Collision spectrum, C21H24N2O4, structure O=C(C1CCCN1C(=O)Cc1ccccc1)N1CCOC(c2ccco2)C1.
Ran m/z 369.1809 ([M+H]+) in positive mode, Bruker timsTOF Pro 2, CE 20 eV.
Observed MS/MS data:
| Peak m/z | Relative intensity (%) | label |
| --- | --- | --- |
| 70.066 | 26 | C4H8N+ |
| 188.107 | 100 | C12H14NO+ |
| 189.115 | 4 | C12H15NO+ |
| 216.102 | 46 | C13H14NO2+ |
| 351.172 | 4 | C21H23N2O3+ |
| 369.185 | 7 | C21H25N2O4+ |
Ion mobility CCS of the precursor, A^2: 256.0
